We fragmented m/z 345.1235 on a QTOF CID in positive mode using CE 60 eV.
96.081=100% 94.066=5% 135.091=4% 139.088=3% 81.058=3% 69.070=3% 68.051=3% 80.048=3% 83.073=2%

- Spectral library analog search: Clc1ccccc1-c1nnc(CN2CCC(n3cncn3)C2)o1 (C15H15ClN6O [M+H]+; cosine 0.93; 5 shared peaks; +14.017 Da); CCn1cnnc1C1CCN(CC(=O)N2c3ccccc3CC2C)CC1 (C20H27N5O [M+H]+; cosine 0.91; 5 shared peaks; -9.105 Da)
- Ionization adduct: [M+H]+
- Possible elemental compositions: C13H26ClFN2OS2 (+0.9 ppm), C16H17ClN6O (+2.9 ppm), C11H17FN8O2S (-4.9 ppm), C19H13FN6 (-6.8 ppm), C10H16N8O6 (-8.9 ppm); 82 CHNOPSFCl formulas within 10 ppm
- Identify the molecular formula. C16H17ClN6O
- Assign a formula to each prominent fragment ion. 96.081 C6H10N+; 94.066 C6H8N+; 81.058 C5H7N+
- Any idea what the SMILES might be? Clc1ccccc1-c1nnc(CN2CCCC2Cn2cncn2)o1
